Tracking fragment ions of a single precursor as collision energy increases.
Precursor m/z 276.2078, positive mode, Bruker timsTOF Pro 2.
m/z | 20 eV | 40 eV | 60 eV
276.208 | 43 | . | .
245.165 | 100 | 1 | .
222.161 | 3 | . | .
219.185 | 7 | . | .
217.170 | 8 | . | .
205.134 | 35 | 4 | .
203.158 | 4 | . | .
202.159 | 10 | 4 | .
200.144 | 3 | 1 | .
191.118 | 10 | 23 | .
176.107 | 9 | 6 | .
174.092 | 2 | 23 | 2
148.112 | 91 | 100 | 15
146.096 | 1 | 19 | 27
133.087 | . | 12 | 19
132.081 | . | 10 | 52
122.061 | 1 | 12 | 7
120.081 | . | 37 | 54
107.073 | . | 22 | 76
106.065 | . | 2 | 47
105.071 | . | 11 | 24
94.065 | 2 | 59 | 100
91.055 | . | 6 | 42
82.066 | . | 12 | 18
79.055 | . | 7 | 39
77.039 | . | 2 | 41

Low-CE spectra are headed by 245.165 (C15H21N2O+); high-CE spectra are headed by 94.065 (C6H8N+).
What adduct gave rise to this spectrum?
[M+H]+
Which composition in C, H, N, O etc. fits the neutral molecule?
C16H25N3O
Structure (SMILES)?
CNC(=O)c1ccc(C2CCCCN2CC2CC2)n1C
